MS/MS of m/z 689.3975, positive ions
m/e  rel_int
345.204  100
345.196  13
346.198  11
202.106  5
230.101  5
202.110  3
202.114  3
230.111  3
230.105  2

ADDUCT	[2M+H]+
FORMULA	C17H24N6O2
FRAGMENTS	345.204 C17H25N6O2+, 202.110 C10H12N5+
SMILES	CC1CN(C(=O)C2CCN(c3ncnc4nc[nH]c34)CC2)CC(C)O1
NAME	6-[4-(2,6-dimethylmorpholine-4-carbonyl)piperidin-1-yl]-7H-purine
INSTRUMENT	Bruker timsTOF Pro 2
COLLISION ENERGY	stepped 20/40/60 eV
